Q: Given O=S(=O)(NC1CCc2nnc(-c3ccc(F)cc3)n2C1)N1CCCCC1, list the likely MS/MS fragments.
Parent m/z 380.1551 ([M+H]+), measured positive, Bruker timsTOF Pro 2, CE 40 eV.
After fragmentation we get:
strong (>30%): 295.066 [C12H12FN4O2S+]
medium (5-30%): 202.078 [C11H9FN3+] 204.094 [C11H11FN3+] 231.105 [C12H12FN4+] 297.063
weak (<5%): 86.097 [C5H12N+] 214.078 [C12H9FN3+] 216.094 [C12H11FN3+]
